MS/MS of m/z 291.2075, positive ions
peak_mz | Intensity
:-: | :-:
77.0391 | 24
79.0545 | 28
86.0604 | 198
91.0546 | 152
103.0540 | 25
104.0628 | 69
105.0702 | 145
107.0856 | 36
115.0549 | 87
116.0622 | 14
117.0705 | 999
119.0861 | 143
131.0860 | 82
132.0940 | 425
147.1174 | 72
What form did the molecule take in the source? [M+H]+. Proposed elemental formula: C17H26N2O2. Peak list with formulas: 132.0940 C10H12+; 117.0705 C9H9+; 105.0702 C8H9+; 91.0546 C7H7+; 86.0604 C4H8NO+. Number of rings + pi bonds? 6. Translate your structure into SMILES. CN(Cc1ccc(C(C)(C)C)cc1)C(=O)C1COCCN1. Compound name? N-[(4-tert-butylphenyl)methyl]-N-methylmorpholine-3-carboxamide. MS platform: Bruker timsTOF Pro 2. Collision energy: 60 eV. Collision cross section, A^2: 175.6.
